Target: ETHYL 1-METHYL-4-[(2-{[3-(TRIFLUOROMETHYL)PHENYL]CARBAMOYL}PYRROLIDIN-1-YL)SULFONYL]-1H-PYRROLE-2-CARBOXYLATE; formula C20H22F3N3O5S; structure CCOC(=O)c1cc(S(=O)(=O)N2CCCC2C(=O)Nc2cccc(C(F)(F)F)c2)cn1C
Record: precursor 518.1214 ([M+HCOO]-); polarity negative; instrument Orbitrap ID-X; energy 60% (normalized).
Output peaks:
    124.0405  100 C6H6NO2-
    160.0379  53 C7H5F3N-
    216.0342  33 C8H10NO4S-
